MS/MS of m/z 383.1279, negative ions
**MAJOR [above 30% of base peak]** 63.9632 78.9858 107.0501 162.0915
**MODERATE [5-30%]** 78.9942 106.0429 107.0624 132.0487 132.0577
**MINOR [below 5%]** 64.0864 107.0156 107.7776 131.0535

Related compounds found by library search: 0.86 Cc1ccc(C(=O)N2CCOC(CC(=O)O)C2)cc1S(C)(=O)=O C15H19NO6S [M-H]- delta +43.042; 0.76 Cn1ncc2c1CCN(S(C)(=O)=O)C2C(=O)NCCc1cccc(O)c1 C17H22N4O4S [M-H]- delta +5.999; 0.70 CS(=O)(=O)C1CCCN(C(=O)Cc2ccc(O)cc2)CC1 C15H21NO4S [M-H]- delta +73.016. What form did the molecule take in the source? [M+HCOO]-. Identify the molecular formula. C16H22N2O4S. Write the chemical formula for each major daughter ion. 107.0501 C7H7O-; 78.9858 CH3O2S-; 63.9632 O2S-. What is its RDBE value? 7. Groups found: sulfone; urea; benzene ring; pyrrolidine. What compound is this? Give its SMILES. Cc1cccc2c1OCCC2NC(=O)N1CCC(S(C)(=O)=O)C1. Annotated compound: 3-methanesulfonyl-N-[(4S)-8-methyl-3,4-dihydro-2H-1-benzopyran-4-yl]pyrrolidine-1-carboxamide. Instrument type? Bruker timsTOF Pro 2. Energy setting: 60 eV. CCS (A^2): 190.5.
